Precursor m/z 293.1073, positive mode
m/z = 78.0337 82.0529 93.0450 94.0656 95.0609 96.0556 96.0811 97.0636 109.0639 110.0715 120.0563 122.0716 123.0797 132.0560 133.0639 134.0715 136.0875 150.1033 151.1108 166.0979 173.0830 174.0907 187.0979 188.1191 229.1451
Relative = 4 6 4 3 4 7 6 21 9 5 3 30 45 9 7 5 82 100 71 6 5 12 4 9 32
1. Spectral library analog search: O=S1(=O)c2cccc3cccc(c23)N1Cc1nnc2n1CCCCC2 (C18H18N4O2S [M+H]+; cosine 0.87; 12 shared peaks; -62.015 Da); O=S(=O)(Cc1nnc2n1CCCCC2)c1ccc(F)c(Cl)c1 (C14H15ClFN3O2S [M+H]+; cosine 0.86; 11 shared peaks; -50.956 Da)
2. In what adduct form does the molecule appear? [M+H]+
3. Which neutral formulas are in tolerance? C8H19F2N2O5P (+0.2 ppm), C9H19ClF2N2O4 (-0.4 ppm), C13H16N4O2S (+2.1 ppm), C11H21N2O3PS (-3.5 ppm); 39 CHNOPSFCl formulas within 10 ppm
4. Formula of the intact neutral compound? C13H16N4O2S
5. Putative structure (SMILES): O=S(=O)(Cc1nnc2n1CCCCC2)c1ccccn1
6. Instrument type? Bruker timsTOF Pro 2
7. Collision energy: 40 eV
8. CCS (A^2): 162.1
